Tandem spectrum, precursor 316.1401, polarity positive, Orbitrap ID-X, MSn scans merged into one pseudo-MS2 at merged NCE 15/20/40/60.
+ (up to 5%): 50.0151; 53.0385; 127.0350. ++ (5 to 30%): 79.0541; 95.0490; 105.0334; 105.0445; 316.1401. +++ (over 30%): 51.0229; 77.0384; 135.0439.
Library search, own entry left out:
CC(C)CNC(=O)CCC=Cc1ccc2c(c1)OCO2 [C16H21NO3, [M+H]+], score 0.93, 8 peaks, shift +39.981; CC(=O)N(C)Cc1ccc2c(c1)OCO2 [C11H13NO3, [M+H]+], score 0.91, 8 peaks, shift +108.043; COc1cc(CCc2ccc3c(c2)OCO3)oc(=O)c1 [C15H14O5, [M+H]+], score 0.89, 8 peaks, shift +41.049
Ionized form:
[M+H]+
Neutral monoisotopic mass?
315.1331
Formula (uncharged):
C15H17N5O3
What's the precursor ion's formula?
C15H18N5O3+
Do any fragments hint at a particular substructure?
135.0439 = methylenedioxybenzyl or methoxybenzoyl, 77.0384 = phenyl
Annotated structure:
O=c1nc(N2CCN(Cc3ccc4c(c3)OCO4)CC2)cn[nH]1
Name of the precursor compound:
5-[4-(1,3-benzodioxol-5-ylmethyl)-1-piperazinyl]-1,2,4-triazin-3(2H)-one
